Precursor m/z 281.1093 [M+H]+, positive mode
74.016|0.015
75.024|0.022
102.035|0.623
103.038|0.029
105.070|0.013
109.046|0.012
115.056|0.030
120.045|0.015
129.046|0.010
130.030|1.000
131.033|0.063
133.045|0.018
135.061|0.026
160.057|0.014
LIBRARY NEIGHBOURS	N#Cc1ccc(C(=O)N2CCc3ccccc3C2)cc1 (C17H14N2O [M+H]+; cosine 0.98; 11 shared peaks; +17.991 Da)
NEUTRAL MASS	280.1012
CANDIDATE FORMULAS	C19H17Cl (+0.5 ppm), C17H13FN2O (+3.0 ppm), C7H14F2N8S (-3.6 ppm), C9H12N8O3 (-4.3 ppm), C12H19F2O3P (-7.0 ppm); 31 CHNOPSFCl formulas within 10 ppm
FORMULA	C17H13FN2O
FRAGMENTS	130.030 C8H4NO+
SMILES	N#Cc1ccc(C(=O)N2CCc3cccc(F)c3C2)cc1
INSTRUMENT	Bruker timsTOF Pro 2
COLLISION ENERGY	40 eV
CCS	168.2
